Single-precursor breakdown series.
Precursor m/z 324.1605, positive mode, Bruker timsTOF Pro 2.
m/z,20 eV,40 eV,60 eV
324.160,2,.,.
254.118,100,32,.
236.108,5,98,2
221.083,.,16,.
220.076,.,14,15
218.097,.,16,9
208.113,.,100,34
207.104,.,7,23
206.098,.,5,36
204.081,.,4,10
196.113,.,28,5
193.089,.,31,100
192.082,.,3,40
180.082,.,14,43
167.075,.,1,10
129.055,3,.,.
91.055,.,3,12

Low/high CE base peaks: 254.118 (C16H16NO2+) / 193.089 (C14H11N+).
adduct	[M+H]+
formula	C20H21NO3
name	2-{2-azatricyclo[9.4.0.0,3,8]pentadeca-1(15),3,5,7,11,13-hexaen-2-yl}-2-oxoethyl 2-methylpropanoate
smiles	C1Cc2ccccc2N(C(=O)COC(=O)C(C)C)c2ccccc21
